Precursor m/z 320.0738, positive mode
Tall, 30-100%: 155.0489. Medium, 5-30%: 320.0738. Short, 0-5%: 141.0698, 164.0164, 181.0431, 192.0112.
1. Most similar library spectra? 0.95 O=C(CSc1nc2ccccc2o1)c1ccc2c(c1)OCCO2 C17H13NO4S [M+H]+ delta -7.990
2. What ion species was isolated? [M+H]+
3. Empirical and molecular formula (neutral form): C19H13NO2S
4. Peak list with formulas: 155.0489 C11H7O+; 141.0698 C11H9+
5. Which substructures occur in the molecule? ketone; thioether; benzene ring
6. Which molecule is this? 2-[(Benzoxazole-2-ylthio)acetyl]naphthalene
7. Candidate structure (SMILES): O=C(CSc1nc2ccccc2o1)c1ccc2ccccc2c1
8. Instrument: Orbitrap ID-X
9. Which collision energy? NCE 20%
